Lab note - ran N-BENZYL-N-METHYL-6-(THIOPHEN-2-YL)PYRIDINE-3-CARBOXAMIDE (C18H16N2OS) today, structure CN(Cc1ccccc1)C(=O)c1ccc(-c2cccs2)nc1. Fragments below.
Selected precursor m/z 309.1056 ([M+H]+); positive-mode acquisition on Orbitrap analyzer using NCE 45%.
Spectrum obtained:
mid, 5-30%: m/z 120.081 [C8H10N+], 161.029 [C9H7NS+], 162.037 [C9H8NS+], 217.043 [C11H9N2OS+], 309.106 [C18H17N2OS+]
high, 30-100%: m/z 91.054 [C7H7+], 190.032 [C10H8NOS+]
